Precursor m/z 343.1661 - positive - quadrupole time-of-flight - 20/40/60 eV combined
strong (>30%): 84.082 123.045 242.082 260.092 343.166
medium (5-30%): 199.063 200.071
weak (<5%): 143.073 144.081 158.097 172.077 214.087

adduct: [M+H]+
neutral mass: 342.1580
precursor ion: C19H23N2O4+
fragments: 260.092 C14H14NO4+; 242.082 C14H12NO3+; 200.071 C12H10NO2+; 199.063 C12H9NO2+; 172.077 C11H10NO+; 123.045 C7H7O2+; 84.082 C5H10N+
diagnostic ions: 84.082 = tetrahydropyridinium (piperidine type)
formula: C19H22N2O4
rdbe: 10
groups: ester; amide; secondary amine; benzene ring; piperidine; furan
smiles: Cc1cc(C)c(C(=O)Nc2cccc(C(=O)OC3CCNCC3)c2)o1
